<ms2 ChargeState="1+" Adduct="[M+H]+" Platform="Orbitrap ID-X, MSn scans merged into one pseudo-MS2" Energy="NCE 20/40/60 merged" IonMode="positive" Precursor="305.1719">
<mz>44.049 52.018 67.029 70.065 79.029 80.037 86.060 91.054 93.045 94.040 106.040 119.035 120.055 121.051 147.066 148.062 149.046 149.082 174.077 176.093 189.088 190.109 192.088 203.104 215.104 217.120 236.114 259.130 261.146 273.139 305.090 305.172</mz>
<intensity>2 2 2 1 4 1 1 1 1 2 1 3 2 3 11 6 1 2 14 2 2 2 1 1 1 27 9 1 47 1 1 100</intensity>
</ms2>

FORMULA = C14H20N6O2
SMILES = Cn1ncc2c(N3CCOCC3)nc(N3CCOCC3)nc21
